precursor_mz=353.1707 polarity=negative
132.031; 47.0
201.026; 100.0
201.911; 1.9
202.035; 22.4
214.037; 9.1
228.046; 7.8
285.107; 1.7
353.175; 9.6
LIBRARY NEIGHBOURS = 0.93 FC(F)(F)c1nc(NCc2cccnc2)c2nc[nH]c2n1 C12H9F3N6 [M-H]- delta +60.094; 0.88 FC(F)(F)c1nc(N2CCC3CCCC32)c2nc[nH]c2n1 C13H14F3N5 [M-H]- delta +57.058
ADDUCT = [M-H]-
NEUTRAL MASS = 354.1780
FORMULA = C16H21F3N6
FRAGMENTS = 214.037 C7H3F3N5-, 202.035 C6H3F3N5-, 132.031 C5H2N5-
SMILES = FC(F)(F)c1nc(NC2CCN(C3CCCC3)CC2)c2nc[nH]c2n1
NAME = N-(1-cyclopentylpiperidin-4-yl)-2-(trifluoromethyl)-9H-purin-6-amine
INSTRUMENT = Bruker timsTOF Pro 2
COLLISION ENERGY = 60 eV
CCS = 195.1
